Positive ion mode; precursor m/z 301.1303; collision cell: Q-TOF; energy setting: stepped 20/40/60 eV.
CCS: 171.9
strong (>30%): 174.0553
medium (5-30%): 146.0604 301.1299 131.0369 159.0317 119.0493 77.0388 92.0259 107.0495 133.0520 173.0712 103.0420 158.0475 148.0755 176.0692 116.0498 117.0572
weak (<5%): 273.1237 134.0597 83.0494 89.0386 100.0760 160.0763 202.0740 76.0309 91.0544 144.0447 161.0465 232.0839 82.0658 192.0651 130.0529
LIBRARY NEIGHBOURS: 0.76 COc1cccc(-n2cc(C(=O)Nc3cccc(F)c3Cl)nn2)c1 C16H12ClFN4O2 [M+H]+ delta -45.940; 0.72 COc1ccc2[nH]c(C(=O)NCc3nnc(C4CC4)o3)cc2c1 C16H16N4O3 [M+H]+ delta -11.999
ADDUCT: [M+H]+
CANDIDATE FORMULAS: C15H16N4O3 (+2.6 ppm), C15H16F4N2 (-6.5 ppm), C10H25ClN4S2 (+7.0 ppm); 37 CHNOPSFCl formulas within 10 ppm
FORMULA: C15H16N4O3
FRAGMENTS: 159.0317 C7H3N4O+, 131.0369 C6H3N4+, 77.0388 C6H5+
DIAGNOSTIC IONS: 100.0760 = methylene-morpholinium; 77.0388 = phenyl
GROUPS: amide; methoxy; benzene ring; morpholine
SMILES: COc1cccc(-n2cc(C(=O)N3C4COCC3C4)nn2)c1
